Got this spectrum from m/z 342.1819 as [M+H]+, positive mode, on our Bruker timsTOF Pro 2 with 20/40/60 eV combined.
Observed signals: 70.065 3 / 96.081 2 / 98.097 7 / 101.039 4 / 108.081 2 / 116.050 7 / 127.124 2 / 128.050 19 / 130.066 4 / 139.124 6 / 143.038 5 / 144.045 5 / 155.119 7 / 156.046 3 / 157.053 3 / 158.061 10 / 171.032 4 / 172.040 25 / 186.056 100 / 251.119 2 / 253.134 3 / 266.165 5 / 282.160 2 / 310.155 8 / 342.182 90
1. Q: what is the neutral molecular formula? C19H23N3O3
2. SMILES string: COc1c(C(=O)N(C)C2CCCCN(C)C2=O)cnc2ccccc12
